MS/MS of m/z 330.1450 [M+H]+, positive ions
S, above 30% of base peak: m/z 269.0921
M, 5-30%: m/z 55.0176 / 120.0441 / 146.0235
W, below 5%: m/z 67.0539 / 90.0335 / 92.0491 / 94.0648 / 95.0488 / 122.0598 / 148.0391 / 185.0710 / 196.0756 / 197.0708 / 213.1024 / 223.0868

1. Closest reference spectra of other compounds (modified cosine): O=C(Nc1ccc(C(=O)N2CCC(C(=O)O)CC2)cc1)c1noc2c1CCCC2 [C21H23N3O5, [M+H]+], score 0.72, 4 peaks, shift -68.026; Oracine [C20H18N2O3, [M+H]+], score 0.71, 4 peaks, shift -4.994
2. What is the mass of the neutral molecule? 329.1376
3. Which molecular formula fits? C17H19N3O4
4. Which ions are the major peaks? 269.0921 C15H13N2O3+; 148.0391 C8H6NO2+; 146.0235 C8H4NO2+; 120.0441 C7H6NO+; 94.0648 C6H8N+; 90.0335 C6H4N+
5. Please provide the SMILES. c12c(C(=O)Nc3ccccc3C(=O)N(C)OC)noc1CCCC2
6. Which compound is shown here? N-{2-[methoxy(methyl)carbamoyl]phenyl}-4,5,6,7-tetrahydro-1,2-benzoxazole-3-carboxamide
7. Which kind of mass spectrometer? Orbitrap ID-X
8. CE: NCE 20/30/60 merged
